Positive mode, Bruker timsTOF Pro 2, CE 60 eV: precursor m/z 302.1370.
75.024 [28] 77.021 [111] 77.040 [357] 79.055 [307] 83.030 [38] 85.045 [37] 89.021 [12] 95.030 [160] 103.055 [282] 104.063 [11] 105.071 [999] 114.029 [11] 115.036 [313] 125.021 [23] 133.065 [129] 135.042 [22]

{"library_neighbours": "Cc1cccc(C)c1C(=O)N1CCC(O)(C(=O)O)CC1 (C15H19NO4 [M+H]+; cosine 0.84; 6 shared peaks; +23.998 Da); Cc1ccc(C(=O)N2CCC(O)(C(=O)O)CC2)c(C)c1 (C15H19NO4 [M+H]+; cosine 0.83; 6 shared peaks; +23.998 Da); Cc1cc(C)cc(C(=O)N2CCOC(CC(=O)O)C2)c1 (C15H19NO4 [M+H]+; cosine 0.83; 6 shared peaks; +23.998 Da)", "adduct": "[M+H]+", "neutral_mass": "301.1290", "formula": "C15H18F3NO2", "rdbe": "6", "groups": "amide, alcohol, benzene ring, piperidine, trifluoromethyl", "smiles": "FC(F)(F)C1(O)CCN(C(=O)c2cccc(C)c2C)CC1"}
